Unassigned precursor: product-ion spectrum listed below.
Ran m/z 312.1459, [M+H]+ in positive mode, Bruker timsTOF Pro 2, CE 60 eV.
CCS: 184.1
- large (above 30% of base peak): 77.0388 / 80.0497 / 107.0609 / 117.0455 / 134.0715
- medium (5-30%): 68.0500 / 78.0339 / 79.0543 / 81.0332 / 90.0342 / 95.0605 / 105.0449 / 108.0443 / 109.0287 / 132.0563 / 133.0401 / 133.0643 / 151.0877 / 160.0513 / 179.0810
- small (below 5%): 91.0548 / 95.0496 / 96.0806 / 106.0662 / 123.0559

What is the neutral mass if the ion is [M+H]+? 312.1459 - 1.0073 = 311.1386 Da.
28 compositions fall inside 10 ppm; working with C16H17N5O2 (+1.3 ppm; RDBE 11).
Explained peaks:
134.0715 C7H8N3+, loss of C9H10N2O2
117.0455 C7H5N2+, loss of C9H13N3O2
107.0609 C6H7N2+, loss of C10H11N3O2
95.0605 C5H7N2+, loss of C11H11N3O2
77.0388 C6H5+, loss of C10H13N5O2; phenyl
Pretty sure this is CCc1n[nH]c(=O)c(C(=O)Nc2ccc3[nH]ncc3c2)c1CC - formula checks out as C16H17N5O2.
